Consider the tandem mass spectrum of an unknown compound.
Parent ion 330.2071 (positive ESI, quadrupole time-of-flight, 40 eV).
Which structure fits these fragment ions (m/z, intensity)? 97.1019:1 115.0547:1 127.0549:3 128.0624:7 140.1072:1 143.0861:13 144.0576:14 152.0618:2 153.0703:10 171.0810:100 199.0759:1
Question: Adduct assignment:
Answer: [M+H]+
Question: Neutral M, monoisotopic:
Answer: 329.1991
Question: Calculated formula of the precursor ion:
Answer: C20H28NO3+
Question: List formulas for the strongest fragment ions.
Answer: 171.0810 C12H11O+; 144.0576 C10H8O+; 143.0861 C11H11+
Question: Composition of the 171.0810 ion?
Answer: C12H11O+
Question: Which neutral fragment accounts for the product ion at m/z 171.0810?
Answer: C8H17NO2
Question: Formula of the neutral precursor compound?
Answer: C20H27NO3
Question: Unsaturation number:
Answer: 8
Question: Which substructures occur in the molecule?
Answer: amide, alcohol, benzene ring
Question: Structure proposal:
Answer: CCC(CC)(CCO)NC(=O)C(C)Oc1cccc2ccccc12
